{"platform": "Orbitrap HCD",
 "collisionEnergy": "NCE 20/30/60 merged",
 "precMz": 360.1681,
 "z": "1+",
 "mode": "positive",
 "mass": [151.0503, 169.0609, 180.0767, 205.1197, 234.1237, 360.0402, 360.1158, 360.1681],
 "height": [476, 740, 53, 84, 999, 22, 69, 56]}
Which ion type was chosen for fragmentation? [M+H]+
Computed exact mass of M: 359.1594
Fragmentation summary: 234.1237 C12H16N3O2+, 180.0767 C8H10N3O2+, 151.0503 C7H7N2O2+
What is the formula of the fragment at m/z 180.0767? C8H10N3O2+
Neutral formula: C17H21N5O4
What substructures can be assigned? amide, methoxy, piperidine, pyrazole
Translate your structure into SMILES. COc1cncc(OC2CCCN(C(=O)c3cc4n(n3)CCCO4)C2)n1
